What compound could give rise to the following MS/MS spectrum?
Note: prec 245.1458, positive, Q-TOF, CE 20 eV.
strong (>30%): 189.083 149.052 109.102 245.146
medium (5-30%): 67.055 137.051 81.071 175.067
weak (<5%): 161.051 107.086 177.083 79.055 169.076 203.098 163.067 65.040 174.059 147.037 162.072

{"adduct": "[M+H-H2O]+", "formula": "C15H19FN2O", "rdbe": "7", "smiles": "CC(C)C(O)C1(CNc2ccc(C#N)cc2F)CC1"}
